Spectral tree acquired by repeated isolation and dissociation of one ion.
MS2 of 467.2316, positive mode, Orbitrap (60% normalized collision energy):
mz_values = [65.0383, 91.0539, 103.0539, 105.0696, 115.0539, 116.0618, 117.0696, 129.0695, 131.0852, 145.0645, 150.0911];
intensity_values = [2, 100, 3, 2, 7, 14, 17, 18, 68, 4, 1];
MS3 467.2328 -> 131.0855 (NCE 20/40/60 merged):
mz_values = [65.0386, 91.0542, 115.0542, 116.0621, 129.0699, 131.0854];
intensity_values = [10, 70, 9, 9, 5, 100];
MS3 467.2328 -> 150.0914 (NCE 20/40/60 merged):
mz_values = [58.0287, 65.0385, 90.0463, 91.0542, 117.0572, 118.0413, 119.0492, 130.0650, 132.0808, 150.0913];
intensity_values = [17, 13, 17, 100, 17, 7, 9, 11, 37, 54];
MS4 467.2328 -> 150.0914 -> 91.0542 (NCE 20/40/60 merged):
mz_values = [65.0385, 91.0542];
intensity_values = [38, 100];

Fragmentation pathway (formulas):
C30H31N2O3+ -(C20H20N2O3)-> C10H11+
C30H31N2O3+ -(C21H19NO2)-> C9H12NO+ -(C2H5NO)-> C7H7+
adduct: [M+H]+
formula: C30H30N2O3
smiles: CN(C(=O)C1C2C3C=CC(C4C(=O)N(Cc5ccccc5)C(=O)C34)C12)C1CC(c2ccccc2)C1
